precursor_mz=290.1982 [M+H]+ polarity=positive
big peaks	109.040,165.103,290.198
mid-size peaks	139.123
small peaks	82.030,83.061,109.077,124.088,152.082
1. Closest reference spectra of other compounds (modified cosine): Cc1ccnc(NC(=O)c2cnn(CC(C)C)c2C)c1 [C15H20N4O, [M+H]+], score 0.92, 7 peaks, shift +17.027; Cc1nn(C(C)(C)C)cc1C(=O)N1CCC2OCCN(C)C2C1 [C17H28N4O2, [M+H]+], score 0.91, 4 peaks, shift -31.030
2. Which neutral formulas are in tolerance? C12H24FN5O2 (-1.7 ppm), C15H23N5O (+2.3 ppm), C13H28N3O2P (-3.4 ppm), C12H27N5OS (-9.4 ppm); 8 CHNOPSFCl formulas within 10 ppm
3. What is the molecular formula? C15H23N5O
4. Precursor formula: C15H24N5O+
5. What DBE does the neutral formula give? 7
6. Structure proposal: CCCCn1cc(C(=O)Nc2cnn(C)c2CC)c(C)n1
7. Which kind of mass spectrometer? Bruker timsTOF Pro 2
8. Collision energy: stepped 20/40/60 eV
9. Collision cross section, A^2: 180.5
